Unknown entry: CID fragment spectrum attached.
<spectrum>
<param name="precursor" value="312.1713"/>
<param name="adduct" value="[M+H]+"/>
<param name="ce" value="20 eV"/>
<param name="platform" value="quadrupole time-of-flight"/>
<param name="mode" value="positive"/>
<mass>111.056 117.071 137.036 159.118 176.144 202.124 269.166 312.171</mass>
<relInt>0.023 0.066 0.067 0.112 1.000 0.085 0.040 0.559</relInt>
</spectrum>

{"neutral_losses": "CHNO (isocyanic acid) to 269.166", "formula": "C18H21N3O2", "smiles": "CCCC1c2ccccc2CCN1C(=O)c1cc(C(N)=O)c[nH]1"}
